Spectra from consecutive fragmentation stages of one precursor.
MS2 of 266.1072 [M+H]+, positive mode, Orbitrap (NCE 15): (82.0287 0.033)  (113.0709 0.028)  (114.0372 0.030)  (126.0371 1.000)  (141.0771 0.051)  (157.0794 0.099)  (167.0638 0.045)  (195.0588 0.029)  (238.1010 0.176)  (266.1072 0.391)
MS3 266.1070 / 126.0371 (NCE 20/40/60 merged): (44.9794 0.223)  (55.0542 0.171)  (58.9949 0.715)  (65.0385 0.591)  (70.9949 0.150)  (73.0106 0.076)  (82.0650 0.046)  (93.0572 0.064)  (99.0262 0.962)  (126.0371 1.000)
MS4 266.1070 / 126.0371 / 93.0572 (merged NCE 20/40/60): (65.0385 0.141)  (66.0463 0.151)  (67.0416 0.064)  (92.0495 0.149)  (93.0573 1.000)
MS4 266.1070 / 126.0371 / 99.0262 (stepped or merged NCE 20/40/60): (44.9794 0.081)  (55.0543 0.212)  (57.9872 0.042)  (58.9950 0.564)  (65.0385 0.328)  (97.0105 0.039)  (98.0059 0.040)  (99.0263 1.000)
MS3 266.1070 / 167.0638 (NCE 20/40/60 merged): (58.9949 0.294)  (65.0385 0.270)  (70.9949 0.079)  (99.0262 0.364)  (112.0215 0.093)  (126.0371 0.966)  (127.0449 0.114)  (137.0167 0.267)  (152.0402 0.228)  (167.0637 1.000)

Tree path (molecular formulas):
C11H16N5OS+, minus C5H8N4O gives C6H8NS+, minus HS gives C6H7N+
C11H16N5OS+, minus C5H8N4O gives C6H8NS+, minus CHN gives C5H7S+
C11H16N5OS+, minus C3H5N3O gives C8H11N2S+
Question: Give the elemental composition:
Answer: C11H15N5OS
Question: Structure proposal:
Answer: CCc1cnc(CN(C)C(=O)c2cnnn2C)s1
